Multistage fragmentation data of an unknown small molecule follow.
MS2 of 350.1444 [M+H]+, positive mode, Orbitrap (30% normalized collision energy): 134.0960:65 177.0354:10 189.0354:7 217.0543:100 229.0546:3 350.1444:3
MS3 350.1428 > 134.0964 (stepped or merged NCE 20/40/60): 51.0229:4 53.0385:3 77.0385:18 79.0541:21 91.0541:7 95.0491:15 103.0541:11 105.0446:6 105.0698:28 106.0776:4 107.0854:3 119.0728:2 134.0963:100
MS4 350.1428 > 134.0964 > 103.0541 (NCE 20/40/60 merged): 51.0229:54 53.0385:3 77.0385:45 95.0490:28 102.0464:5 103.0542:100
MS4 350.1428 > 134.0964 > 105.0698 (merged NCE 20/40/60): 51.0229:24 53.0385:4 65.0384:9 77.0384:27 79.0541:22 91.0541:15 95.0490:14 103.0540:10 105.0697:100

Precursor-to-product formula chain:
C19H20N5S+ -(C10H8N4S)-> C9H12N+ -(CH5N)-> C8H7+
C19H20N5S+ -(C10H8N4S)-> C9H12N+ -(CH3N)-> C8H9+
Q: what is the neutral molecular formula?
C19H19N5S
2D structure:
Cc1ccc(NCc2nnc(SCC#N)n2-c2ccccc2)c(C)c1
